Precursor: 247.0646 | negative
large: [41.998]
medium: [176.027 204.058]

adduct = [M-H]-
formula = C13H13ClN2O
fragments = 204.058 C12H11ClN-, 176.027 C10H7ClN-, 41.998 CNO-
neutral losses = CHNO (isocyanic acid) to 204.058
smiles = NC(=O)C1CCCc2c1[nH]c1ccc(Cl)cc21
instrument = Orbitrap ID-X
collision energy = 60% (normalized)
